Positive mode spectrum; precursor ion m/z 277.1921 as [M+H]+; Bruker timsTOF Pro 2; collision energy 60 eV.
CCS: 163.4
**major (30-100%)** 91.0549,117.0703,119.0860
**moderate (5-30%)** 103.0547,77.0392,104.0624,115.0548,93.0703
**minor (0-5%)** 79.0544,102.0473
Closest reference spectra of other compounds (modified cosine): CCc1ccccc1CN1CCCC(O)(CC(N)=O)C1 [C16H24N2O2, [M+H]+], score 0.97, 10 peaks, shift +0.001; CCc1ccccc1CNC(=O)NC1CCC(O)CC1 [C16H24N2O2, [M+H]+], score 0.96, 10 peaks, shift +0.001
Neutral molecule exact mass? 276.1838
Formulas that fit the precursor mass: C15H29ClO2 (-2.8 ppm), C16H24N2O2 (+3.8 ppm), C11H25ClN6 (+6.9 ppm), C13H28N2O2S (-8.4 ppm), C11H22F2N6 (-9.3 ppm); 9 CHNOPSFCl formulas within 10 ppm
Elemental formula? C16H24N2O2
Ring/double-bond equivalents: 6
Translate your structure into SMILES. CCc1ccccc1CN1CCCC1(COC)C(N)=O
